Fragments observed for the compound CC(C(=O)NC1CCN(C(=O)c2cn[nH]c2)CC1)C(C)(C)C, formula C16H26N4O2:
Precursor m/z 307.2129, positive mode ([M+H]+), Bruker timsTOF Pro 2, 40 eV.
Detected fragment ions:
DOMINANT, above 30% of base peak: 84.0815 95.0245 178.0982
INTERMEDIATE, 5-30%: 85.1021 101.1078 195.1247
MINOR, below 5%: 124.0512 213.1965
